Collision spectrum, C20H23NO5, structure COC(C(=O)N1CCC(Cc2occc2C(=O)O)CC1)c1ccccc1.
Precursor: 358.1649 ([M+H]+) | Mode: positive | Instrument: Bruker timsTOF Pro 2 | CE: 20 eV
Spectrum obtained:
# BIG PEAKS
298.1445 [C18H20NO3+]
# MID-SIZE PEAKS
208.0972 [C11H14NO3+]	326.1393 [C19H20NO4+]
# SMALL PEAKS
358.1653 [C20H24NO5+]
